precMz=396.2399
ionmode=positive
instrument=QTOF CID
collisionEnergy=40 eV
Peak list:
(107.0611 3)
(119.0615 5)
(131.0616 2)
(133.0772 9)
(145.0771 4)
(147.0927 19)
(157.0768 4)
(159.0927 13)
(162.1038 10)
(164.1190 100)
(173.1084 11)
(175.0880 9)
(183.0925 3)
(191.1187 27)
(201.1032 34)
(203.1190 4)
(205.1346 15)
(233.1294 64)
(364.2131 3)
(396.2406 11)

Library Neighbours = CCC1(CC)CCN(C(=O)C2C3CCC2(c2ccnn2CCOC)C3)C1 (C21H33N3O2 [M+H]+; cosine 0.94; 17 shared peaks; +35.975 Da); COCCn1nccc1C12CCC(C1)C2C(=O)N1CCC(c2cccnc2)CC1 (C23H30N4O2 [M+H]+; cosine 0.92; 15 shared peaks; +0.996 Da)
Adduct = [M+H]+
Formula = C22H29N5O2
Fragments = 233.1294 C13H17N2O2+, 201.1032 C12H13N2O+, 191.1187 C11H15N2O+, 164.1190 C9H14N3+, 147.0927 C9H11N2+
Groups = amide; methoxy; piperidine; pyrazole; pyrimidine
Name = 2-(1-{1-[1-(2-methoxyethyl)-1H-pyrazol-5-yl]bicyclo[2.1.1]hexane-5-carbonyl}piperidin-4-yl)pyrimidine
Smiles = COCCn1nccc1C12CCC(C1)C2C(=O)N1CCC(c2ncccn2)CC1
